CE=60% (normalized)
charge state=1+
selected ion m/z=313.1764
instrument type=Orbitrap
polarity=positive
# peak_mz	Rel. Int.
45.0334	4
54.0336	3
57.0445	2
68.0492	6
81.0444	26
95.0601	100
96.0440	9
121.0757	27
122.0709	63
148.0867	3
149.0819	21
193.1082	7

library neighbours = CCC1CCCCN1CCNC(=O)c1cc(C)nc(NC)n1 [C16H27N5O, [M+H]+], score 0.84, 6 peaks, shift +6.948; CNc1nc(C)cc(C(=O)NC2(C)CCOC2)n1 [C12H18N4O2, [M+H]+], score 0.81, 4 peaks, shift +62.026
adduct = [M+H]+
candidate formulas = C11H20F4N6 (+1.8 ppm), C16H20N6O (-2.4 ppm), C8H22ClFN10 (-3.3 ppm), C18H29ClS (+4.1 ppm), C13H29FN2OS2 (-4.5 ppm); 16 CHNOPSFCl formulas within 5 ppm
formula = C16H20N6O
fragments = 149.0819 C7H9N4+, 122.0709 C6H8N3+, 121.0757 C7H9N2+, 95.0601 C5H7N2+, 81.0444 C4H5N2+
groups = amide, pyridine, piperazine, pyrimidine
smiles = CNc1nc(C)cc(C(=O)N2CCN(c3ccccn3)CC2)n1
